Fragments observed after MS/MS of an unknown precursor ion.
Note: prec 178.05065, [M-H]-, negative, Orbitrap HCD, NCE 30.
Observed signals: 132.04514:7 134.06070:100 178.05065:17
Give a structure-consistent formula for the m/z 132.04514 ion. C8H6NO-. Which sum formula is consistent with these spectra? C9H9NO3. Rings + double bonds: 6. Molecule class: Pyridines and derivatives. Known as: 2-hydroxy-6,7-dihydro-5H-cyclopenta[b]pyridine-3-carboxylic acid. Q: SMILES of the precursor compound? c1c2c([nH]c(=O)c1C(=O)O)CCC2.
